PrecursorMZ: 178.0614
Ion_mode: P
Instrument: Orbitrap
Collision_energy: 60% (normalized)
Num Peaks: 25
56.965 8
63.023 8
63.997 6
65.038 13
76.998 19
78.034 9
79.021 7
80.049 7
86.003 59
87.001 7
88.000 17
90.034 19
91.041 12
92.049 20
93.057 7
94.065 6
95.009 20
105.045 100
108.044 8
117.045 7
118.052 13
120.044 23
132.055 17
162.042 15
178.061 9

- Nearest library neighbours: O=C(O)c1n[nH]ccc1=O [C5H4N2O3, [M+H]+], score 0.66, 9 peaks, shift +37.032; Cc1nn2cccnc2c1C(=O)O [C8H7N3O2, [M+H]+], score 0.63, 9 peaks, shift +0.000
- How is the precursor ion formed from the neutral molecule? [M+H]+
- State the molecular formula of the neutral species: C8H7N3O2
- Give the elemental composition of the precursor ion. C8H8N3O2+
- Assign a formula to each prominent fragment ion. 162.042 C8H6N2O2+; 132.055 C7H6N3+; 118.052 C7H6N2+; 117.045 C7H5N2+
- Substructures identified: aniline nitrogen; benzene ring
- Structure, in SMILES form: Nc1cccc2c(=O)[nH][nH]c(=O)c12
- Library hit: Luminol
